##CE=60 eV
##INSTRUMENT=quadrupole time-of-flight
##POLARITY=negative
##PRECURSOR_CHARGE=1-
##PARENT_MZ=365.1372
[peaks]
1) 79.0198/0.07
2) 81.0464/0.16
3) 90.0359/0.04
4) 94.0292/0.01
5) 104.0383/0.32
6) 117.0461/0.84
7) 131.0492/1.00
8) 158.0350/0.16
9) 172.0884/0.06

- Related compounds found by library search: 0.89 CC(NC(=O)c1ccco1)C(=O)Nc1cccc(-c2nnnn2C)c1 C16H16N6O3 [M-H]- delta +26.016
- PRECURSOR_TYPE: [M-H]-
- Which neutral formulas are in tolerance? C16H27ClO7 (-0.1 ppm), C18H18N6O3 (+1.2 ppm), C18H21ClF2N4 (+6.0 ppm); 94 CHNOPSFCl formulas within 10 ppm
- Formula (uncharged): C18H18N6O3
- Product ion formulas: 131.0492 C9H7O-; 90.0359 C6H4N-; 79.0198 C5H3O-
- Loss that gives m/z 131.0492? C9H10N6O2
- Structural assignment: CC(NC(=O)c1ccco1)C(=O)Nc1cccc(-c2nnnn2C2CC2)c1
- Can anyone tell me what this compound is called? N-[3-(1-cyclopropyl-1H-1,2,3,4-tetrazol-5-yl)phenyl]-2-[(furan-2-yl)formamido]propanamide
